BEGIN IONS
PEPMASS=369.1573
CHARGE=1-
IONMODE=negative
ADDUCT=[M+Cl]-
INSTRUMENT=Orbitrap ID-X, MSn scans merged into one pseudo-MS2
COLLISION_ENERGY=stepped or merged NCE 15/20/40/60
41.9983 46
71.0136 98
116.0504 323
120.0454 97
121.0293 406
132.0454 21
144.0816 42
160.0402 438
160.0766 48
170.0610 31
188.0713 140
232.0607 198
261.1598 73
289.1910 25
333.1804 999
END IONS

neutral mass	334.1893
precursor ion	C18H26ClN2O4-
fragments	333.1804 C18H25N2O4-; 232.0607 C12H10NO4-; 188.0713 C11H10NO2-; 160.0402 C9H6NO2-; 116.0504 C8H6N-
neutral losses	ClH (hydrogen chloride) to 333.1804
diagnostic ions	41.9983 = cyanate
formula	C18H26N2O4
rdbe	7
class	Organic acids and derivatives > Carboxylic acids and derivatives > Amino acids, peptides, and analogues
groups	carboxylic acid; amide; benzene ring
smiles	CCCN(CCC)C(=O)C(CCC(=O)O)NC(=O)c1ccccc1
name	proglumide
